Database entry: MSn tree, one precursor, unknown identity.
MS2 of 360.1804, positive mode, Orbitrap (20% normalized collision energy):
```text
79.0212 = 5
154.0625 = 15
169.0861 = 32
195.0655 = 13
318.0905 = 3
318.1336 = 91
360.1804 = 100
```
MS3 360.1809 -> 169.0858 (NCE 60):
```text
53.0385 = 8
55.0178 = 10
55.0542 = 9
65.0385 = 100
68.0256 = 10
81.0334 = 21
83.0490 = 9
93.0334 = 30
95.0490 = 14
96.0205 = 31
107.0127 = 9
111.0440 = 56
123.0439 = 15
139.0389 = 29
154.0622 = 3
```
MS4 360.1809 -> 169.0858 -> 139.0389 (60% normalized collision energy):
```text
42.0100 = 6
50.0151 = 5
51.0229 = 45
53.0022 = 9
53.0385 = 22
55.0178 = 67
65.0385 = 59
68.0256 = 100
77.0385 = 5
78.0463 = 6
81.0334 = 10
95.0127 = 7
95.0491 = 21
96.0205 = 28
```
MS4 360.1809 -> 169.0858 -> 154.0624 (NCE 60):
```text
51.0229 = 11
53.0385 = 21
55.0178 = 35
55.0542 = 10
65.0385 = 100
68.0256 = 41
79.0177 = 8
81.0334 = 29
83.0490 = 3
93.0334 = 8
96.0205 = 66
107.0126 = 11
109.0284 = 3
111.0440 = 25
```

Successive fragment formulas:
C20H26NO5+ -(C11H13NO2)-> C9H13O3+ -(C2H6)-> C7H7O3+
C20H26NO5+ -(C11H13NO2)-> C9H13O3+ -(CH3)-> C8H10O3+
Q: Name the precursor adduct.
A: [M+H]+
Q: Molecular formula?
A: C20H25NO5
Q: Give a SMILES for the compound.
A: COc1cc(C(=O)Nc2cc(C)c(O)cc2C(C)C)cc(OC)c1OC
